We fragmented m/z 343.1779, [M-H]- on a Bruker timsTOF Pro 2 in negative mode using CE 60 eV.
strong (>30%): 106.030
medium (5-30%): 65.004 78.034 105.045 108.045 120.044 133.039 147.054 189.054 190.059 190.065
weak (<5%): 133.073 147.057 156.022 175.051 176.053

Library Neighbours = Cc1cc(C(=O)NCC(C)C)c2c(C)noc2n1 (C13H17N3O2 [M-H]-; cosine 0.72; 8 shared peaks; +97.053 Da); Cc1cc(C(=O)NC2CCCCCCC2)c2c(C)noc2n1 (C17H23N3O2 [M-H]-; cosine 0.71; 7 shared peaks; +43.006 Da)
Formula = C18H24N4O3
Fragments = 147.057 C8H7N2O-; 108.045 C6H6NO-; 105.045 C6H5N2-; 78.034 C5H4N-; 65.004 C4HO-
Smiles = Cc1cc(C(=O)NC(CC(N)=O)C2CCCCC2)c2c(C)noc2n1
